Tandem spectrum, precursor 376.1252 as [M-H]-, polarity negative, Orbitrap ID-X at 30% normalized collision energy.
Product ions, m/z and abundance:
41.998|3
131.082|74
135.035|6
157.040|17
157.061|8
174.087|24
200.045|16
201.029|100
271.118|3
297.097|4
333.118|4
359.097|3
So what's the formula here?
C16H19N5O6
Identify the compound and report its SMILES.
NC(=O)NCCCC(NC(=O)Cn1c(=O)[nH]c2ccccc2c1=O)C(=O)O
